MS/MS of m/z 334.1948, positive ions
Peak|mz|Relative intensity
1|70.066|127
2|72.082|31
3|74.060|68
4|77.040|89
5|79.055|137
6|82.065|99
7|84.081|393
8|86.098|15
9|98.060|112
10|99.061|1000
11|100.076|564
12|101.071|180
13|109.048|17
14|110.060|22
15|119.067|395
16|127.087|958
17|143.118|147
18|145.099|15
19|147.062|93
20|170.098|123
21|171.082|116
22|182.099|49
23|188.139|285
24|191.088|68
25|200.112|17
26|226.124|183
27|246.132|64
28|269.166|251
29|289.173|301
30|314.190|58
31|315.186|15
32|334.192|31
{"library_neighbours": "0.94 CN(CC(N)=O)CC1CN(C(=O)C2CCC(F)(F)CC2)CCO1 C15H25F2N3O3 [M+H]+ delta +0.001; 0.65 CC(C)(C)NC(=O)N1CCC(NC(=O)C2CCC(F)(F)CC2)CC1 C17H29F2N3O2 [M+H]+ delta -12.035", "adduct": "[M+H]+", "formula": "C15H25F2N3O3", "fragments": "289.173 C14H23F2N2O2+, 269.166 C14H22FN2O2+, 188.139 C8H18N3O2+, 127.087 C6H11N2O+, 119.067 C6H9F2+, 100.076 C5H10NO+, 99.061 C6H8F+, 84.081 C5H10N+", "groups": "amide; tertiary amine; morpholine", "smiles": "O=C(C1CCCC(F)(F)C1)N1CCOC(CN(C)CC(N)=O)C1", "instrument": "Bruker timsTOF Pro 2", "collision_energy": "40 eV", "ccs": "177.6"}
